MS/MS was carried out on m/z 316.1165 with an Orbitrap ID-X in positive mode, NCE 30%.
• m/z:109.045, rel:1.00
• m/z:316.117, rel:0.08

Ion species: [M+H]+
Possible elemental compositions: C18H18FNOS (-0.3 ppm), C12H17F4NO4 (-0.5 ppm), C15H19F2NO2S (-3.9 ppm); 25 CHNOPSFCl formulas within 5 ppm
Give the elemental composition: C18H18FNOS
Total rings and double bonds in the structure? 10
Molecular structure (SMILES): Fc1ccc(COc2ccccc2C(=S)N2CCCC2)cc1
